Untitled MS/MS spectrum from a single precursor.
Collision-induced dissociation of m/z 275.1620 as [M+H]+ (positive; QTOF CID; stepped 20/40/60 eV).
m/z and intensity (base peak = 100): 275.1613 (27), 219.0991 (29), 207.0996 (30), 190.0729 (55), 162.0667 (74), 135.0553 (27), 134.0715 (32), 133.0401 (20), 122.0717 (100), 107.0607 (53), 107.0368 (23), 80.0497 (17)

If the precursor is [M+H]+, then M = 275.1620 - 1.0073 = 274.1547 Da.
14 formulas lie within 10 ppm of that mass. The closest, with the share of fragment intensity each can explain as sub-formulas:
C15H21F3O +1.0 ppm, 29%
C13H18N6O +1.9 ppm, 100%
C10H19FN6O2 -2.3 ppm, 42%
C11H23N4O2P -4.2 ppm, 67%
best_formula=C13H18N6O ppm_error=+1.9 rdbe=8
Formulas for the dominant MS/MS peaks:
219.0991 C9H11N6O+, loss of C4H8
207.0996 C8H11N6O+, loss of C5H8
190.0729 C8H8N5O+, loss of C5H11N
162.0667 C8H8N3O+, loss of C5H11N3
107.0368 C4H3N4+, loss of C9H16N2O
80.0497 C5H6N+, loss of C8H13N5O
All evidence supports C13H18N6O with the connectivity C1C(NC(=O)c2nnn(-c3cnn(C)c3)c2C)C1(C)C.
